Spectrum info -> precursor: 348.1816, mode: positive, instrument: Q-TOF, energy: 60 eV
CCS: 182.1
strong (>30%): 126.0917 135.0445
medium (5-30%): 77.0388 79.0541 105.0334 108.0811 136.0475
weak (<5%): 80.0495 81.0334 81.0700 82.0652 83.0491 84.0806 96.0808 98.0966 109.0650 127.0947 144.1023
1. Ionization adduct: [M+H]+
2. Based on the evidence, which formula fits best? C19H25NO5
3. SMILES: CC(C)OC(=O)CC1CCCN(C(=O)Cc2ccc3c(c2)OCO3)C1
